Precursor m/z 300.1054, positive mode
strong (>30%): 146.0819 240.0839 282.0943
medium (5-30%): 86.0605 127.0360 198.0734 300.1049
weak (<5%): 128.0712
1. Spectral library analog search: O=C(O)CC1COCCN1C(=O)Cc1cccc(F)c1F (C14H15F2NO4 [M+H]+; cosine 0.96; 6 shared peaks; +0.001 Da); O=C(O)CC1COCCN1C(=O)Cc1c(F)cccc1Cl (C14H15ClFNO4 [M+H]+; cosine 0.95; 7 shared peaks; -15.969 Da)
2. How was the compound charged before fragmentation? [M+H]+
3. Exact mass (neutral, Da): 299.0969
4. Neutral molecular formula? C14H15F2NO4
5. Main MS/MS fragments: 282.0943 C14H14F2NO3+; 240.0839 C12H12F2NO2+; 146.0819 C6H12NO3+
6. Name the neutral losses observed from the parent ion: H2O (water) to 282.0943; C2H4O2 (acetic acid) to 240.0839
7. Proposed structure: O=C(O)CC1COCCN1C(=O)Cc1c(F)cccc1F
8. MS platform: Bruker timsTOF Pro 2
9. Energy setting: 20 eV
